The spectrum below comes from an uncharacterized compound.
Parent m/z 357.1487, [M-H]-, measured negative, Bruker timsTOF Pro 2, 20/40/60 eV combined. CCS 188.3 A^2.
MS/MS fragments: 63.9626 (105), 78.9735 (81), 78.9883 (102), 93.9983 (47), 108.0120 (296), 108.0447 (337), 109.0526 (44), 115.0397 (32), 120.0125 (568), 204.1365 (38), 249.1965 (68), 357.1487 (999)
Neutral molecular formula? C16H26N2O5S. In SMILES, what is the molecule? COC(=O)c1oc(CN2CCCCC2CCNS(C)(=O)=O)cc1C. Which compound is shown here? methyl 5-{[2-(2-methanesulfonamidoethyl)piperidin-1-yl]methyl}-3-methylfuran-2-carboxylate.
